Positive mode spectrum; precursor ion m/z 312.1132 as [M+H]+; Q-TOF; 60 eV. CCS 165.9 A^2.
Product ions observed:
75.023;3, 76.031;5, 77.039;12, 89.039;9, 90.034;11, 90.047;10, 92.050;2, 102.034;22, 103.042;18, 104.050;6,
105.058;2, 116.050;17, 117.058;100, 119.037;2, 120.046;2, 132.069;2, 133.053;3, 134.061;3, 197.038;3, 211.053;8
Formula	C12H17N5O3S
Smiles	CC(CO)N(C)S(=O)(=O)c1cccc(-c2nnnn2C)c1
